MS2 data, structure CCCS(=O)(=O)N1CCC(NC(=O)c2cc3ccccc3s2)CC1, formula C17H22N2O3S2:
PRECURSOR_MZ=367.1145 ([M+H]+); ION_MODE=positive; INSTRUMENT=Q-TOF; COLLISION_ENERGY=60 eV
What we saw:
84.0808	36
89.0386	471
133.0110	840
135.0070	43
161.0061	999
163.0017	55
